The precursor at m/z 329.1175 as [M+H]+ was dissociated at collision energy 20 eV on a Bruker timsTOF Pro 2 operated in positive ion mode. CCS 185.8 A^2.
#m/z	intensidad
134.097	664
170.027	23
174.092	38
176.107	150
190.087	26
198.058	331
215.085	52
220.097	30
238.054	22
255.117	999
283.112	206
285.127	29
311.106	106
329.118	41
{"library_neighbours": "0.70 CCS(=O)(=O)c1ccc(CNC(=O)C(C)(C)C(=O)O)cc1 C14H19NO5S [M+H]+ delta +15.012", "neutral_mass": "328.1093", "candidate_formulas": "C14H20N2O5S (+2.8 ppm), C8H18F5N4O2P (+4.5 ppm), C13H23F2O3PS (+8.7 ppm); 66 CHNOPSFCl formulas within 10 ppm", "formula": "C14H20N2O5S", "groups": "carboxylic acid; amide; sulfonamide; benzene ring", "smiles": "CCNS(=O)(=O)c1ccc(CNC(=O)C(C)(C)C(=O)O)cc1"}
